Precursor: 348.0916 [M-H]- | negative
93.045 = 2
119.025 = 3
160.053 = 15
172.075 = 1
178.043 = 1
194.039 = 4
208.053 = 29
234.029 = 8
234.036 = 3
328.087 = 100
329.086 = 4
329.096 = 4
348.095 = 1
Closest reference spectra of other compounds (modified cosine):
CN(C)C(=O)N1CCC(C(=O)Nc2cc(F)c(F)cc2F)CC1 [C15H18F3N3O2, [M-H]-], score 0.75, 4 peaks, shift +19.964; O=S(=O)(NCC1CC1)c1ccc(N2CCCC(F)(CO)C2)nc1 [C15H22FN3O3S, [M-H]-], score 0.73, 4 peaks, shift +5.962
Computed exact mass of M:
349.0993
What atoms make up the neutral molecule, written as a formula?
C17H17ClFN3O2
Peak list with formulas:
329.096 C17H16ClN3O2-, 328.087 C17H15ClN3O2-, 208.053 C11H11ClNO-, 119.025 C6H3N2O-
Which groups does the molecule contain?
amide; benzene ring; pyridine; aryl fluoride; aryl chloride
Annotated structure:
CC(C)(C(=O)NCC(=O)Nc1cccnc1)c1ccc(Cl)cc1F
Instrument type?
Bruker timsTOF Pro 2
CE:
20 eV
Collision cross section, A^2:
184.9
